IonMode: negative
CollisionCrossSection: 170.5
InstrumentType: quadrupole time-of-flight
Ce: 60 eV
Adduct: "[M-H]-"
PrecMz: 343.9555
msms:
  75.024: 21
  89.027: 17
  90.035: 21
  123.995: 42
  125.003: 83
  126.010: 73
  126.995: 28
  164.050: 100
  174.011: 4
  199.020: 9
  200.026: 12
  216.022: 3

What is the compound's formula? C13H9Cl2NO4S
What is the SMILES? O=C(O)c1ccc(S(=O)(=O)Nc2ccc(Cl)cc2)c(Cl)c1
